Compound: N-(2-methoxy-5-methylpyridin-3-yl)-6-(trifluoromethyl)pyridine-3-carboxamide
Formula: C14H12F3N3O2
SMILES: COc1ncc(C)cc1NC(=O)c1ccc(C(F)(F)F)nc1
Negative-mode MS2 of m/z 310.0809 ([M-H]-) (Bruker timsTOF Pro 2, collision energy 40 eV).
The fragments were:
peaks = {68.997: (5, "CF3-"), 76.019: (4, "C5H2N-"), 121.040: (5, "C6H5N2O-"), 146.022: (100, "C6H3F3N-"), 149.035: (10, "C7H5N2O2-"), 278.055: (5, "C13H7F3N3O-"), 295.058: (2, "C13H8F3N3O2-")}
